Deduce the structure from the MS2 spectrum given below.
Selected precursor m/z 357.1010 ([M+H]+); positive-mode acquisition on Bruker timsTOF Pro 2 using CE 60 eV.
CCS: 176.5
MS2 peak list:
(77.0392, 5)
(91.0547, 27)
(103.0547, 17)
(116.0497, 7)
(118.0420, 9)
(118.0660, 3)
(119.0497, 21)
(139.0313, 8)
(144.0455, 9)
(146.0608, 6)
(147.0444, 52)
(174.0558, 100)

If [M+H]+ is correct, the neutral compound is 357.1010 - 1.0073 = 356.0937 Da.
Formula: C19H17ClN2O3, +2.7 ppm, RDBE 12 (one of 117 candidates at 10 ppm).
Key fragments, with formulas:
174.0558 C10H8NO2+, loss of C9H10ClNO
147.0444 C9H7O2+, loss of C10H11ClN2O
146.0608 C9H8NO+, loss of C10H10ClNO2
144.0455 C9H6NO+, loss of C10H12ClNO2
139.0313 C8H8Cl+, loss of C11H10N2O3
119.0497 C8H7O+, loss of C11H11ClN2O2
116.0497 C8H6N+, loss of C11H12ClNO3
103.0547 C8H7+, loss of C11H11ClN2O3
91.0547 C7H7+, loss of C12H11ClN2O3; benzyl/tropylium
This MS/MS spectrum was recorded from Cc1ccc2c(c1)C(=O)N(CC(=O)NCCc1cccc(Cl)c1)C2=O, which has the formula C19H17ClN2O3.
